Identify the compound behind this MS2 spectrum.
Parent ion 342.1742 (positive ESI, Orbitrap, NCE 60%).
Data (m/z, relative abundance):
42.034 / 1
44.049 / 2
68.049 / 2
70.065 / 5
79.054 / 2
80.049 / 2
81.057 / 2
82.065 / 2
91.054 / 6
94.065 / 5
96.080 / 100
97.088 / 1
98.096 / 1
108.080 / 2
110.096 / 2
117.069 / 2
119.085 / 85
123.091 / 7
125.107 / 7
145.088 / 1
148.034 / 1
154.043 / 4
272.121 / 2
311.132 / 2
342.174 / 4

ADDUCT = [M+H]+
NEUTRAL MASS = 341.1674
PRECURSOR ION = C18H24N5S+
FRAGMENTS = 119.085 C9H11+, 96.080 C6H10N+, 91.054 C7H7+, 70.065 C4H8N+
FORMULA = C18H23N5S
SMILES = c1c(Cc2nn3c(C4CCN(C)CC4)nnc3s2)ccc(C)c1C
